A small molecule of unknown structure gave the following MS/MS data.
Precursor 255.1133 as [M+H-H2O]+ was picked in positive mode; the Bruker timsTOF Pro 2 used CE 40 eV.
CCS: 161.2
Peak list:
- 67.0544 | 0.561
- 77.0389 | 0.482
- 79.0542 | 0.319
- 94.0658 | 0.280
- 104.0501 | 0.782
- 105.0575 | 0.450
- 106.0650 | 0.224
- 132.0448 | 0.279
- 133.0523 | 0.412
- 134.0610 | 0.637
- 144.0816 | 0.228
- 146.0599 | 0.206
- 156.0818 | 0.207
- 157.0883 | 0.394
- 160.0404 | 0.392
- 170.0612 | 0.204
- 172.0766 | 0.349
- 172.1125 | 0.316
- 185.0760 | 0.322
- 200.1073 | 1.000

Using [M+H-H2O]+, the arithmetic 255.1133 + 17.0033 gives 272.1166 Da for M.
Considering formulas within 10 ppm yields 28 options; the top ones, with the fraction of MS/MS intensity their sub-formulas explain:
C15H16N2O3 +1.8 ppm, 96%
C9H17N6O2P +5.6 ppm, 92%
C8H13FN8O2 +7.5 ppm, 92%
Fragment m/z 172.1125 (C12H14N+) is derivable from C15H16N2O3 only; C9H17N6O2P lacks the atoms for it.
Scoring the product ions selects C15H16N2O3 (mass error +1.8 ppm, RDBE 9).
Product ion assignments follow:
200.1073 C13H14NO+, loss of C2HNO
134.0610 C8H8NO+, loss of C7H7NO
104.0501 C7H6N+, loss of C8H9NO2
77.0389 C6H5+, loss of C9H10N2O2; phenyl
67.0544 C5H7+, loss of C10H8N2O2
Suggested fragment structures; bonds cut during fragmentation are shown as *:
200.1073 *c1ccc(C)c(NC(=O)C2(*)CCCC2)c1
104.0501 *Nc1cc(*)ccc1C
67.0544 *C1(*)CCCC1
This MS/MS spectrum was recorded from c1(C)ccc(C(=O)O)cc1NC(=O)C1(C#N)CCCC1, which has the formula C15H16N2O3.
